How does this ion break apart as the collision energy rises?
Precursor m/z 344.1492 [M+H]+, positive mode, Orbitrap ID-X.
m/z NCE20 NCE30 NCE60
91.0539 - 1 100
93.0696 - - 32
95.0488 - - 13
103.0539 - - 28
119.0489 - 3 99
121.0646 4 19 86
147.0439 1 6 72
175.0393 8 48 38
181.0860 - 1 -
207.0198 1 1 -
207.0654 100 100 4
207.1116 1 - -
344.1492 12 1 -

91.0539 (C7H7+) becomes the base peak at high energy, while 207.0654 (C11H11O4+) holds that role at low energy.
Fragment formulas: 207.0654 C11H11O4+, 175.0393 C10H7O3+, 147.0439 C9H7O2+, 121.0646 C8H9O+, 119.0489 C8H7O+, 103.0539 C8H7+, 95.0488 C6H7O+, 93.0696 C7H9+
Which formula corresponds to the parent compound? C19H21NO5
Connectivity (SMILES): COc1cc(C=CC(=O)NCCc2ccc(O)cc2)cc(OC)c1O
So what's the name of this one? N-Trans-Sinapoyltyramine
